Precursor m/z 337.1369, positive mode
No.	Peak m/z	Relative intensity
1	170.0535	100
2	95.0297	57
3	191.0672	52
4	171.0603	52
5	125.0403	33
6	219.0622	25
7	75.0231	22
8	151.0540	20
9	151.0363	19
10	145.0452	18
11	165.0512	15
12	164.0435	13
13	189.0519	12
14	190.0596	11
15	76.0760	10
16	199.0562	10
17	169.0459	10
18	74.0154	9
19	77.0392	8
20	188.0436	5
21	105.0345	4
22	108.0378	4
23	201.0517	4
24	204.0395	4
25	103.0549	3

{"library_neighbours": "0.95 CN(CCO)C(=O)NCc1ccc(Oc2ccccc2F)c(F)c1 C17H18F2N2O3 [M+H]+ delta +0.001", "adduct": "[M+H]+", "neutral_mass": "336.1285", "candidate_formulas": "C14H19F3N2O4 (-0.2 ppm), C17H18F2N2O3 (+3.2 ppm), C15H15F3N6 (-4.2 ppm), C12H16F4N6O (-7.6 ppm); 63 CHNOPSFCl formulas within 10 ppm", "formula": "C17H18F2N2O3", "groups": "alcohol, urea, benzene ring, aryl fluoride", "smiles": "CC(CO)NC(=O)NCc1ccc(Oc2ccccc2F)c(F)c1", "instrument": "Bruker timsTOF Pro 2", "collision_energy": "60 eV", "ccs": "175.0"}
